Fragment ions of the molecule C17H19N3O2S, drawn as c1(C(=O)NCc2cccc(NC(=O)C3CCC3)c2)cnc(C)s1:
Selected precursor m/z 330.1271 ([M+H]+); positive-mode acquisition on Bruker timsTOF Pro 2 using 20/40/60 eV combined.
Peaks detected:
strong (above 30% of base peak): 188.1075 [C12H14NO+] 106.0656 [C7H8N+]
medium (5-30%): 330.1278 [C17H20N3O2S+] 160.0762 [C10H10NO+] 248.0859 [C12H14N3OS+]
weak (below 5%): 132.0815 [C9H10N+] 126.0016 [C5H4NOS+] 79.0547 [C6H7+] 117.0703 98.0065 [C4H4NS+] 77.0392 [C6H5+] 115.0547
CCS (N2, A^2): 175.8
